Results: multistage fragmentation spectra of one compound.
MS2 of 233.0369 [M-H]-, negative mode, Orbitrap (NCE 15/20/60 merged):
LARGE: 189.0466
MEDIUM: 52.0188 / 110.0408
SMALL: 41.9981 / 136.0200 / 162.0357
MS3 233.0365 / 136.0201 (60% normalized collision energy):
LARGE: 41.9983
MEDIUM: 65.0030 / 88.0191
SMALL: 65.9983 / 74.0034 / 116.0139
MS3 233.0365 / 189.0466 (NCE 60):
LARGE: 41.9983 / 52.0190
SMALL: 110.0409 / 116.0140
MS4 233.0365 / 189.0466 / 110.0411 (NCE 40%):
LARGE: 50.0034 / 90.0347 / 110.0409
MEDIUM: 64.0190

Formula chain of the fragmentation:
C11H6FN2O3-, minus CO2 gives C10H6FN2O-
- Deduce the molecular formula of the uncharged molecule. C11H7FN2O3
- 2D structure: O=C(O)c1ccc(=O)n(-c2ccc(F)cc2)n1
